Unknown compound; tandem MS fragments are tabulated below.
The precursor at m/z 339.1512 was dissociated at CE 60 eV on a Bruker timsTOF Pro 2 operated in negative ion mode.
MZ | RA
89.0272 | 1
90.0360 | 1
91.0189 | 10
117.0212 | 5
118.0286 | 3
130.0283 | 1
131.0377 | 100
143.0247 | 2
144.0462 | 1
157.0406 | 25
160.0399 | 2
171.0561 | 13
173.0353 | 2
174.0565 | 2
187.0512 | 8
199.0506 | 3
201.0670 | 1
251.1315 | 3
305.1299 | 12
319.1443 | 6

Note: [M-H]- assumed; M = 339.1512 + 1.0073 = 340.1585 Da.
Of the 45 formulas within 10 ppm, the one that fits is C20H21FN2O2 (-0.7 ppm, RDBE 11).
Which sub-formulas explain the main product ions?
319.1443 C20H19N2O2-, loss of hydrogen fluoride (FH)
305.1299 C19H17N2O2-, loss of CH3F
187.0512 C10H7N2O2-, loss of C10H13F
171.0561 C10H7N2O-, loss of C10H13FO
157.0406 C9H5N2O-, loss of C11H15FO
131.0377 C8H5NO-, loss of C12H15FNO
117.0212 C7H3NO-, loss of C13H17FNO
Final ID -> CC(=O)Nc1cc(C(=O)N2CCC(c3ccccc3C)C2)ccc1F | C20H21FN2O2
